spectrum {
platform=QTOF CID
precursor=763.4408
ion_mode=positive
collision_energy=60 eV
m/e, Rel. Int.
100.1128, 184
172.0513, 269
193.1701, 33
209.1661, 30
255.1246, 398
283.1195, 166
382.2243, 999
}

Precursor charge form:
[2M+H]+
Proposed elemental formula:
C21H27N5O2
Which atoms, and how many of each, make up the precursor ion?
C42H55N10O4+
Annotated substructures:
amide, benzene ring, piperidine
Which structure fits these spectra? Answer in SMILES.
O=C(c1cccc(-n2cncn2)c1)N1CCC(C(=O)N2CCCCCC2)CC1
